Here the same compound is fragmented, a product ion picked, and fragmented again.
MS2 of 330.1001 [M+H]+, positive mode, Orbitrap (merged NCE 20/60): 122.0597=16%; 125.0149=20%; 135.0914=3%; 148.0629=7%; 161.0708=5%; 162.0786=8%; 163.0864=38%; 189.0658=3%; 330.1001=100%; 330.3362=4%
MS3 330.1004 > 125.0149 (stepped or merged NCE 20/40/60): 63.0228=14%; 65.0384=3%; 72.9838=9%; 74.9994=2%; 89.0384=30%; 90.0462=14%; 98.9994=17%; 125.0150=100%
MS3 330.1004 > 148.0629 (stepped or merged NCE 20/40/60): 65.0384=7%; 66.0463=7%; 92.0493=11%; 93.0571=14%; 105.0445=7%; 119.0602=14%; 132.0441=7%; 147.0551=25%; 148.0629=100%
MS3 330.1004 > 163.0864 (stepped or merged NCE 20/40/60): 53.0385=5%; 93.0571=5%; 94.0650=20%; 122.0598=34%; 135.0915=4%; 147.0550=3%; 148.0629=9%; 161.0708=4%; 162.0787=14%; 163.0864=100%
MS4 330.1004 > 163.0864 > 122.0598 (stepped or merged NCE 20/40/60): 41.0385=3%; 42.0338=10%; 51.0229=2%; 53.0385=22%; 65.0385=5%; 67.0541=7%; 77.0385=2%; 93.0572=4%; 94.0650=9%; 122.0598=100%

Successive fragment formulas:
C17H17ClN3O2+ -(C10H11N3O2)-> C7H6Cl+
C17H17ClN3O2+ -(C8H6ClNO)-> C9H11N2O+ -(C2H3N)-> C7H8NO+
- Formula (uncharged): C17H16ClN3O2
- Can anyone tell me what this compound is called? N-[(3-CHLOROPHENYL)METHYL]-1,5-DIMETHYL-4-OXO-1H,4H,5H-PYRROLO[3,2-C]PYRIDINE-2-CARBOXAMIDE
- Proposed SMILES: Cn1ccc2c(cc(C(=O)NCc3cccc(Cl)c3)n2C)c1=O
